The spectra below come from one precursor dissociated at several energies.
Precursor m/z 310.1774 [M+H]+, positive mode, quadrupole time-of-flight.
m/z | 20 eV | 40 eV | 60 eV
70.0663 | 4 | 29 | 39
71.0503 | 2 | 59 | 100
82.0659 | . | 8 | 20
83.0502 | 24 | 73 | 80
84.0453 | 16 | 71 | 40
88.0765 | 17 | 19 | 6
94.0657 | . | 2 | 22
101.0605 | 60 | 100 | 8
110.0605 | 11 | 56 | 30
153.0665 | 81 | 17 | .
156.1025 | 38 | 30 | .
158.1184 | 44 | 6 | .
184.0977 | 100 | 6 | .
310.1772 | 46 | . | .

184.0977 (C9H14NO3+) dominates at low energy and 71.0503 (C4H7O+) at high energy.
Identify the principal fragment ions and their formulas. 184.0977 C9H14NO3+, 158.1184 C8H16NO2+, 156.1025 C8H14NO2+, 153.0665 C7H9N2O2+, 110.0605 C6H8NO+, 101.0605 C5H9O2+, 94.0657 C6H8N+, 88.0765 C4H10NO+
Formula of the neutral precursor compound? C15H23N3O4
Proposed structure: CCc1noc(C)c1NC(=O)N1CC(C)OC2(CCOC2)C1
Identify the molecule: N-(3-ethyl-5-methyl-1,2-oxazol-4-yl)-7-methyl-2,6-dioxa-9-azaspiro[4.5]decane-9-carboxamide
